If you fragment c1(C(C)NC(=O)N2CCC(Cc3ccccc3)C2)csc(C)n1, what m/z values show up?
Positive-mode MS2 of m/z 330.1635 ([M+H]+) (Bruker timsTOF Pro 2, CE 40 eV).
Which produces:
<5%: 143.0861 [C11H11+], 205.1338 [C12H17N2O+]
5-30%: 85.0110, 91.0548 [C7H7+], 117.0708 [C9H9+], 145.1021 [C11H13+], 162.1284 [C11H16N+]
>30%: 126.0380 [C6H8NS+]
